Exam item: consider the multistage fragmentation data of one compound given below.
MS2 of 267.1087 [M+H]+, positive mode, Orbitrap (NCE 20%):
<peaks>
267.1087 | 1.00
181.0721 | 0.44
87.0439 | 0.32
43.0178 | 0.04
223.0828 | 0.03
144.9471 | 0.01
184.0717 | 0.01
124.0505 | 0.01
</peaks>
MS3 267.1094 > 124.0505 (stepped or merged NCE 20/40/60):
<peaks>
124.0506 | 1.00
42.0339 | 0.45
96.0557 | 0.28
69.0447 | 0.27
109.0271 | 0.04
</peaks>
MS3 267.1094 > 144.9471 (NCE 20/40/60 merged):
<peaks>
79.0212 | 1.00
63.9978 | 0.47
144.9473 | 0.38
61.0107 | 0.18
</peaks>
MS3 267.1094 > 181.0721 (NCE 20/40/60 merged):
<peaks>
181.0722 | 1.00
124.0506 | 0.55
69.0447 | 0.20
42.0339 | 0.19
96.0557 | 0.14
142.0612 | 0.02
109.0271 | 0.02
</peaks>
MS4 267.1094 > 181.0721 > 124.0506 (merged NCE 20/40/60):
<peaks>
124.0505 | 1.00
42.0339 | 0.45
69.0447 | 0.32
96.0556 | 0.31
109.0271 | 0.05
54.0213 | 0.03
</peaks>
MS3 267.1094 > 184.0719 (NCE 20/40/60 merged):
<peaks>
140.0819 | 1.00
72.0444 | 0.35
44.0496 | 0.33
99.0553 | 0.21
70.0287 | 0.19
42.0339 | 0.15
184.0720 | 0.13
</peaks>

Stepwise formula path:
C11H15N4O4+ -(C4H6O2)-> C7H9N4O2+ -(C2H3NO)-> C5H6N3O+
{"formula": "C11H14N4O4", "smiles": "Cn1c(=O)c2c(ncn2CC2OCCO2)n(C)c1=O", "name": "Doxofylline"}
